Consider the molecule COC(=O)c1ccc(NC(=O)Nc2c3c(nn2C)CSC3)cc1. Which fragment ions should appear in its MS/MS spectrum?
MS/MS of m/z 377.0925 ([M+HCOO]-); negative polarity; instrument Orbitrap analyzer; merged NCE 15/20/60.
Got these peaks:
High (above 30% of base peak) | 135.0317, 150.0555, 331.0870
Mid (5-30%) | 91.0421, 154.0439
